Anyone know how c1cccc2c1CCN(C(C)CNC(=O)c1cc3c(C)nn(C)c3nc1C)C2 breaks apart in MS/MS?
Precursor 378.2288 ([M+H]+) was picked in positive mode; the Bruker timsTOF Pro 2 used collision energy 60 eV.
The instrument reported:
# dominant (above 30% of base peak)
160.088 [C9H10N3+] 188.082 [C10H10N3O+]
# intermediate (5-30%)
92.050 119.061 120.057 133.077
# minor (below 5%)
131.061 [C8H7N2+] 132.068 144.056 [C8H6N3+] 145.064 162.103 [C9H12N3+]
Collision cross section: 199.5
